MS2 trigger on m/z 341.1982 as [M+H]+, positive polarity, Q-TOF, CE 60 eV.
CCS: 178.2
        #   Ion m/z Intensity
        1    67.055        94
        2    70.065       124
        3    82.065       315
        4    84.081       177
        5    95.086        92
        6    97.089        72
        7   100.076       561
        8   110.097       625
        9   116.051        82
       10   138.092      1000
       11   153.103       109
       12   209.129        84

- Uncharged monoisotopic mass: 340.1899
- Annotate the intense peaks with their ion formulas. 153.103 C8H13N2O+, 138.092 C8H12NO+, 110.097 C7H12N+, 100.076 C5H10NO+, 84.081 C5H10N+, 82.065 C5H8N+, 70.065 C4H8N+, 67.055 C5H7+
- Annotation, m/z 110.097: C7H12N+
- What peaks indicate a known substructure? 84.081 = tetrahydropyridinium (piperidine type)
- Empirical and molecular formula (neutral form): C19H24N4O2
- Proposed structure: N#Cc1cccc(CNC(=O)N2CCC(N3CCCCC3=O)CC2)c1
- Give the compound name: N-[(3-cyanophenyl)methyl]-2-oxo-[1,4'-bipiperidine]-1'-carboxamide
